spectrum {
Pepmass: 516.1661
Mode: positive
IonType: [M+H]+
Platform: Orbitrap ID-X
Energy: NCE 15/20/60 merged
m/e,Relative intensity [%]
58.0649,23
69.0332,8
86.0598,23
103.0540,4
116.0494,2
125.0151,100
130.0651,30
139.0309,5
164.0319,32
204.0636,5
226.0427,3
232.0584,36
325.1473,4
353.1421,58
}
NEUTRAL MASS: 515.1587
FORMULA: C27H25ClF3N3O2
FRAGMENTS: 353.1421 C21H22ClN2O+; 232.0584 C10H9F3NO2+; 164.0319 C6H5F3NO+; 130.0651 C9H8N+; 125.0151 C7H6Cl+; 86.0598 C4H8NO+; 69.0332 C4H5O+; 58.0649 C3H8N+
CLASS: Phenylpropanoids and polyketides / Stilbenes
SMILES: CC(NC(=O)C(C)(C)Oc1ccc(C(F)(F)F)cn1)C(Cc1ccc(Cl)cc1)c1cccc(C#N)c1
